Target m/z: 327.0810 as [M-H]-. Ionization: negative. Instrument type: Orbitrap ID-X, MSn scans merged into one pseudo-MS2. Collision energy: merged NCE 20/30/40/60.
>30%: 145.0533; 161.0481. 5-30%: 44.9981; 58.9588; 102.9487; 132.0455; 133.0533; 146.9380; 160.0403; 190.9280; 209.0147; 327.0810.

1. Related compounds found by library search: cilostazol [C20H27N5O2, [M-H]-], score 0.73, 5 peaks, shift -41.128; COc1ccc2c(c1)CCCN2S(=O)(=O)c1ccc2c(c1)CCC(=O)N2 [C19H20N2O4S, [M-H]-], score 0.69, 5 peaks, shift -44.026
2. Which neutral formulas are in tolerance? C17H16N2O3S (+0.3 ppm), C13H19ClF2O5 (-1.9 ppm), C15H18FO5P (+2.1 ppm), C12H23Cl2N2O2P (+2.6 ppm), C13H20F3O2PS (+2.8 ppm); 38 CHNOPSFCl formulas within 5 ppm
3. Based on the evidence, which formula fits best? C17H16N2O3S
4. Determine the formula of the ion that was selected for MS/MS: C17H15N2O3S-
5. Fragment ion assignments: 209.0147 C9H7NO3S-; 145.0533 C9H7NO-; 132.0455 C8H6NO-
6. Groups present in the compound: lactam, aniline nitrogen, sulfonamide, benzene ring
7. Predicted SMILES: C1Cc2ccccc2N1S(=O)(=O)c1ccc2c(c1)CCC(=O)N2
8. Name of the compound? 6-(2,3-dihydro-1H-indol-1-ylsulfonyl)-3,4-dihydroquinolin-2(1H)-one
